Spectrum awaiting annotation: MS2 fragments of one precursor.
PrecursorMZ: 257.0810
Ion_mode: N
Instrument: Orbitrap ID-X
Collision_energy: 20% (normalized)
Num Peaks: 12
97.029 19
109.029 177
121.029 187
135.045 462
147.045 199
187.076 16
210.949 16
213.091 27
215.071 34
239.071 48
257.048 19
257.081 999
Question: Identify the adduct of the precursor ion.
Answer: [M-H]-
Question: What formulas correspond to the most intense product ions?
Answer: 239.071 C15H11O3-; 147.045 C9H7O2-; 135.045 C8H7O2-; 121.029 C7H5O2-; 109.029 C6H5O2-
Question: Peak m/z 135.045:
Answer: C8H7O2-
Question: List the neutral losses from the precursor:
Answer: H2O (water) to 239.071
Question: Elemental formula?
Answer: C15H14O4
Question: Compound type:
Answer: Isoflavans
Question: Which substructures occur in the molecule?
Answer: phenol; benzene ring
Question: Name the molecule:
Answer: Demethylvestitol, (R)-
Question: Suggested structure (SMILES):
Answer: Oc1ccc(C2COc3cc(O)ccc3C2)c(O)c1
Question: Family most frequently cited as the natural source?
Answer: Fabaceae
